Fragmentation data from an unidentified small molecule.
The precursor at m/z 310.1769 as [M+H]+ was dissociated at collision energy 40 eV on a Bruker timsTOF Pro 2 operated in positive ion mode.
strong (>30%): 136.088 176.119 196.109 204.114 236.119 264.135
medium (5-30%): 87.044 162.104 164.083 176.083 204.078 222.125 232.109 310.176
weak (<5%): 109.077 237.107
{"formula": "C15H23N3O4", "smiles": "CCOC1(c2nnc3n2CCC(C(=O)OC)CC3)CCOC1"}
